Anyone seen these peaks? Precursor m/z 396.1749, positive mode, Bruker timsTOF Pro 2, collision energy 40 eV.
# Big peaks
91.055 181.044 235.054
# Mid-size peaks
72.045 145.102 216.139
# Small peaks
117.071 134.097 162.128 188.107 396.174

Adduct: [M+H]+
Formula: C22H25N3O2S
Groups: amide, benzene ring, thiophene, pyrimidine
Smiles: Cc1sc2ncn(CCC(=O)NCC3(c4ccccc4)CCC3)c(=O)c2c1C
